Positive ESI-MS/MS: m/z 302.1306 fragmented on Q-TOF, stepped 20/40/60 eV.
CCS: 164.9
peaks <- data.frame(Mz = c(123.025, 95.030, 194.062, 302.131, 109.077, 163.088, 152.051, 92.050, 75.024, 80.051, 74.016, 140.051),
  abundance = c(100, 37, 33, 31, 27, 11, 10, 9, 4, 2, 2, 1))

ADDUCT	[M+H]+
FORMULA	C16H16FN3O2
PRECURSOR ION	C16H17FN3O2+
SMILES	O=C(CCNC(=O)c1ccc(F)cc1)NCc1cccnc1
NAME	3-[(4-fluorophenyl)formamido]-N-[(pyridin-3-yl)methyl]propanamide
